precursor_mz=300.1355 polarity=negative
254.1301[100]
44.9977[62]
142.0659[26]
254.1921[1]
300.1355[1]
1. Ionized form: [M+HCOO]-
2. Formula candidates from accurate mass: C15H17N3O (+0.5 ppm), C7H19ClFN7 (-0.6 ppm), C7H21N5O3S (+3.1 ppm), C12H18FN3O2 (-4.0 ppm)
3. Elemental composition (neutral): C15H17N3O
4. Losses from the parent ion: CH2O2 (formic acid from the adduct) to 254.1301
5. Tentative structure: O=C(Nc1cccc2ccccc12)NC1CCNC1
6. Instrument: Orbitrap ID-X
7. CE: 15% (normalized)
